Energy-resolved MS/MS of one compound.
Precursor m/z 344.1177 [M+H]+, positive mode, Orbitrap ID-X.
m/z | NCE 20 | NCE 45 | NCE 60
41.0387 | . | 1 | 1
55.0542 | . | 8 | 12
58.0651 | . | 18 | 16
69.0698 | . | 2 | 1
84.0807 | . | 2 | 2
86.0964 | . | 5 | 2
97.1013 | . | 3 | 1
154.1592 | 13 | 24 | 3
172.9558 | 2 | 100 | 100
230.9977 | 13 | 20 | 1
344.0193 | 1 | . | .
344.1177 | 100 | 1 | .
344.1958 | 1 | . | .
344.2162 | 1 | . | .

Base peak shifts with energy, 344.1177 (C17H24Cl2NO2+) first, then 172.9558 (C7H3Cl2O+) at the top of the ramp.
FORMULA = C17H23Cl2NO2
SMILES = CC(CN1C(C)CCCC1C)OC(=O)c1ccc(Cl)cc1Cl
